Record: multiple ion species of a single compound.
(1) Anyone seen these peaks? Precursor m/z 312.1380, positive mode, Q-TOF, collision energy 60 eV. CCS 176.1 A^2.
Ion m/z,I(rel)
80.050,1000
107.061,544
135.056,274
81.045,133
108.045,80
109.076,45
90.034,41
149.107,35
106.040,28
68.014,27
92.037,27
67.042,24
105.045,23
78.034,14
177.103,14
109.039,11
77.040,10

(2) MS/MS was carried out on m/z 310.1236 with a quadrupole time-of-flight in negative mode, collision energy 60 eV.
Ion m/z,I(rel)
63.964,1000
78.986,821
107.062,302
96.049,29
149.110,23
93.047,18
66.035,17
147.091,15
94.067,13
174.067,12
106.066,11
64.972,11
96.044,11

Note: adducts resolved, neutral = 311.1307 from 312.1380 as [M+H]+, 311.1309 from 310.1236 as [M-H]-.
1. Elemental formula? C14H21N3O3S
2. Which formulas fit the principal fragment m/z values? from the [M-H]- precursor, 107.062 C6H7N2-; 78.986 CH3O2S-; 63.964 O2S-
3. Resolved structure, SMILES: CCCn1ncc(C(=O)NC2CCS(=O)(=O)C2)c1C1CC1
